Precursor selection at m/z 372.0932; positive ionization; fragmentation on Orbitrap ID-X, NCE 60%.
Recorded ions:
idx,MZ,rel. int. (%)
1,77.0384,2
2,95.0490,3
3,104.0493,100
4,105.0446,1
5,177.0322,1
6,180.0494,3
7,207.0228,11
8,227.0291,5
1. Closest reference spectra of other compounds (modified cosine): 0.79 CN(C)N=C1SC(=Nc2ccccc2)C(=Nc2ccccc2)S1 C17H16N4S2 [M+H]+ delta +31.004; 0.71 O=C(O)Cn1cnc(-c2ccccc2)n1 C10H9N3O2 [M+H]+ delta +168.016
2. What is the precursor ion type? [M+H]+
3. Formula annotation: C17H11F6N3
4. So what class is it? Organoheterocyclic compounds > Triazines > 1,3,5-triazines
5. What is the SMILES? FC(F)(F)C1(C(F)(F)F)N=C(c2ccccc2)NC(c2ccccc2)=N1
